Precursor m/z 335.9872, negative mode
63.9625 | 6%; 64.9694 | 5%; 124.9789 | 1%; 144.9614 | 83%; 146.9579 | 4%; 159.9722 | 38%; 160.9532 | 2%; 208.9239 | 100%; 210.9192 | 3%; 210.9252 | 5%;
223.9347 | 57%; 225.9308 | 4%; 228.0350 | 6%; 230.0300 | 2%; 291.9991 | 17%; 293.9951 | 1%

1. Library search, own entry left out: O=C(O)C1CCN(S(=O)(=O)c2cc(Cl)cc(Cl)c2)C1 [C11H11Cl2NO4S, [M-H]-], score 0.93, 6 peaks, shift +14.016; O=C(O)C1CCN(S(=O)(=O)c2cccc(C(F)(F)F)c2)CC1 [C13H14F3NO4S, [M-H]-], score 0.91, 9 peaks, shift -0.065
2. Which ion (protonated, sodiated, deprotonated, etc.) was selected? [M-H]-
3. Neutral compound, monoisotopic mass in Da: 336.9942
4. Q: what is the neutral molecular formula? C12H13Cl2NO4S
5. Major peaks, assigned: 291.9991 C11H12Cl2NO2S-, 223.9347 C6H4Cl2NO2S-, 208.9239 C6H3Cl2O2S-, 144.9614 C6H3Cl2-, 63.9625 O2S-
6. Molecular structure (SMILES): c1c(Cl)cc(S(=O)(=O)N2CCC(C(=O)O)CC2)cc1Cl
7. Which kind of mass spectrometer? Bruker timsTOF Pro 2
8. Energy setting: 40 eV
9. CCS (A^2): 174.7
